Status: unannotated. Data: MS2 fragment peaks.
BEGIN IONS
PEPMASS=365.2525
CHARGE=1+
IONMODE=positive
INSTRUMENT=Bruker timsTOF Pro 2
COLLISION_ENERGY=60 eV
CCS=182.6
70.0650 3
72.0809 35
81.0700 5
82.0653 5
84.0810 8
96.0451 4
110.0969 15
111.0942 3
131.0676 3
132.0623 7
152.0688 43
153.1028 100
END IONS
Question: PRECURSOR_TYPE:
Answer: [M+H]+
Question: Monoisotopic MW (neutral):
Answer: 364.2450
Question: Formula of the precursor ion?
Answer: C17H32F3N4O+
Question: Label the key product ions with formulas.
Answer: 153.1028 C8H13N2O+, 152.0688 C6H9F3N+, 132.0623 C6H8F2N+, 110.0969 C7H12N+, 84.0810 C5H10N+, 82.0653 C5H8N+, 81.0700 C6H9+, 72.0809 C4H10N+
Question: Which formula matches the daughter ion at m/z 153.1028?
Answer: C8H13N2O+
Question: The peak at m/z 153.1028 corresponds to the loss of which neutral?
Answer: C9H19F3N2
Question: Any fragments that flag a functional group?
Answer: 84.0810 = tetrahydropyridinium (piperidine type); 70.0650 = pyrrolinium (proline/pyrrolidine immonium)
Question: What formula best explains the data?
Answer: C17H31F3N4O
Question: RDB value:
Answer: 3
Question: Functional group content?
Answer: tertiary amine, urea, piperidine, pyrrolidine, trifluoromethyl
Question: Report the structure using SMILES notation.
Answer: CN(C)CCN1CCC(NC(=O)N2CCC(C(F)(F)F)C2(C)C)CC1
Question: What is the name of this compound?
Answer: N-{1-[2-(dimethylamino)ethyl]piperidin-4-yl}-2,2-dimethyl-3-(trifluoromethyl)pyrrolidine-1-carboxamide
